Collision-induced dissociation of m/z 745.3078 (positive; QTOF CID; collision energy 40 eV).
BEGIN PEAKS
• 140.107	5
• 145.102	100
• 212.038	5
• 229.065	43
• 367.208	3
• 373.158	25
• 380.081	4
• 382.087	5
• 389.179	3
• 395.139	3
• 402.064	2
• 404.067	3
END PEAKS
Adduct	[2M+H]+
Formula	C20H24N2O3S
Fragments	373.158 C20H25N2O3S+; 212.038 C9H10NO3S+; 145.102 C11H13+
Smiles	Cc1cc(S(N)(=O)=O)cc(C(=O)NC2CC(C)(C)c3ccccc32)c1C
